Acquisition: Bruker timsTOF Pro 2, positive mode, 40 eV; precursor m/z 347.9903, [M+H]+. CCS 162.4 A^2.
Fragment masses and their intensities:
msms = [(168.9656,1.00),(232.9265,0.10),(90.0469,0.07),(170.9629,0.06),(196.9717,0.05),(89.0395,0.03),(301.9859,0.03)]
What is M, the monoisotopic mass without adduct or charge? 346.9827
Identify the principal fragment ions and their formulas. 301.9859 C11H13BrNO2S+, 232.9265 C7H6BrO2S+, 168.9656 C7H6Br+, 90.0469 C7H6+, 89.0395 C7H5+
Deduce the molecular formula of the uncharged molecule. C12H14BrNO4S
Any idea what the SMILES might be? Cc1ccc(Br)cc1S(=O)(=O)N1CCCC1C(=O)O
